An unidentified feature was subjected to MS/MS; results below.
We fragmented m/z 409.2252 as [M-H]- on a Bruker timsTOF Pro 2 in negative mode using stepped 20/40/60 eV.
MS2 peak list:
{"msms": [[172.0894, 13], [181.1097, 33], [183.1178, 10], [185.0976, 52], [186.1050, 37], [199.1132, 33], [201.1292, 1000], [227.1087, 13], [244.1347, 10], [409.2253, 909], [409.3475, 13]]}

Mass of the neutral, [M-H]- basis: 409.2252 + 1.0073 = 410.2325 Da
The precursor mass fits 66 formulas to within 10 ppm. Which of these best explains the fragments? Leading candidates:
C16H30N10OS 0.0 ppm, 100%
C20H31FN4O4 -1.1 ppm, 100%
C23H30N4O3 +1.7 ppm, 100%
C21H35N2O4P -2.4 ppm, 100%
C18H31ClN8O +3.8 ppm, 100%
Parsimony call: C23H30N4O3 (+1.7 ppm, RDBE 11) beats C16H30N10OS, which covers the fragments equally but needs more heteroatom kinds.
How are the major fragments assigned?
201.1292 C14H17O-, loss of C9H12N4O2
199.1132 C14H15O-, loss of C9H14N4O2
185.0976 C13H13O-, loss of C10H16N4O2
181.1097 C8H13N4O-, loss of C15H16O2
Fragmentation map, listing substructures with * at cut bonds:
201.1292 *C1CC12CCOc1ccc(C(C)C)cc12
199.1132 *C1CC12CCOc1ccc(C(C)C)cc12
181.1097 *NC1CCc2nc(COC)nn2C1
Solution: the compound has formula C23H30N4O3 and SMILES COCc1nc2n(n1)CC(NC(=O)C1CC13CCOc1ccc(C(C)C)cc13)CC2.
